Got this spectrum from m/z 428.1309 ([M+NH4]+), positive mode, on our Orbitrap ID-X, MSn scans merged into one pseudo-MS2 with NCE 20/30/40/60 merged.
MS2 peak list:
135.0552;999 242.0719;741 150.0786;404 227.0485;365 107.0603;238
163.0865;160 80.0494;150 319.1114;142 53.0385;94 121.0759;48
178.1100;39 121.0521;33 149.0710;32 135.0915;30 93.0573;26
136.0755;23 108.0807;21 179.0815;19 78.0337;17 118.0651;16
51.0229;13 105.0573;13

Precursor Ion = C18H26N3O5S2+
Fragments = 319.1114 C16H19N2O3S+, 227.0485 C9H11N2O3S+, 178.1100 C10H14N2O+, 163.0865 C9H11N2O+, 150.0786 C8H10N2O+, 135.0552 C7H7N2O+, 121.0759 C7H9N2+, 107.0603 C6H7N2+
Formula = C18H22N2O5S2
Groups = methoxy, aniline nitrogen, sulfonamide, benzene ring
Smiles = COc1ccc(N2CCCS2(=O)=O)cc1NS(=O)(=O)c1ccc(C)cc1C
